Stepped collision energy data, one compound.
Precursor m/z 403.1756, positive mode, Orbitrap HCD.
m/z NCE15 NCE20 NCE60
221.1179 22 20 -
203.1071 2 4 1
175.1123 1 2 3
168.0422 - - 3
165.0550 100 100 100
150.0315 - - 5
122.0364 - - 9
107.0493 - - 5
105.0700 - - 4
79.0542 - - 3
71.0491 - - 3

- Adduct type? [M+H]+
- Interpreted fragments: 221.1179 C13H17O3+; 165.0550 C9H9O3+
- Deduce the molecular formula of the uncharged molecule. C22H26O7
- Elucidated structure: CCCC1=CC2=C(CO1)C(=O)C(C)(O)C(OC(=O)c1c(C)cc(OC)cc1O)C2
